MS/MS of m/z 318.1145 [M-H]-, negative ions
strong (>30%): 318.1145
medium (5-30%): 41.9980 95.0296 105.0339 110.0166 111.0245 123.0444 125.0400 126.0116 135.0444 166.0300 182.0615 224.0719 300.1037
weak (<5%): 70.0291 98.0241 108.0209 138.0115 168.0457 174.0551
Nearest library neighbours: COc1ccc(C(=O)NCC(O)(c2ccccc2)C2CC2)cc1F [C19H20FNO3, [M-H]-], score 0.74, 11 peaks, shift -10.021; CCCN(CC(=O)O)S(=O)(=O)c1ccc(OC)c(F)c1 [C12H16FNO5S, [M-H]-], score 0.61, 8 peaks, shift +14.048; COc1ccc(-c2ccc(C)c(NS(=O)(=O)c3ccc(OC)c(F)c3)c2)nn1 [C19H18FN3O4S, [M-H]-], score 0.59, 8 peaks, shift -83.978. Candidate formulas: C17H18FNO4 (-0.7 ppm), C20H17NO3 (+2.9 ppm), C12H18F5NO3 (+3.4 ppm), C14H19F2NO5 (-4.2 ppm), C7H20Cl2FN9 (+4.7 ppm); 26 CHNOPSFCl formulas within 5 ppm. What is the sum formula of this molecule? C17H18FNO4. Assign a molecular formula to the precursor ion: C17H17FNO4-. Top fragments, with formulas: 300.1037 C17H15FNO3-, 135.0444 C8H7O2-, 123.0444 C7H7O2-, 108.0209 C6H4O2-, 105.0339 C7H5O-, 98.0241 C4H4NO2-, 95.0296 C6H4F-, 41.9980 CNO-. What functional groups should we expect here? amide; alcohol; methoxy; benzene ring; furan; aryl fluoride. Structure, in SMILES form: COc1ccc(C(=O)NCC2(O)CCCc3occc32)cc1F. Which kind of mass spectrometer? Orbitrap ID-X. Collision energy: merged NCE 20/30/45/60.
